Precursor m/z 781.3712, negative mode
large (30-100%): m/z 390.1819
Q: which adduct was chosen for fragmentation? [2M-H]-. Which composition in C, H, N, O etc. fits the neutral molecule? C23H25N3O3. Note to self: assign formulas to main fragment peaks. 390.1819 C23H24N3O3-. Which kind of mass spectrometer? Bruker timsTOF Pro 2. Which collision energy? 40 eV. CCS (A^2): 277.7.
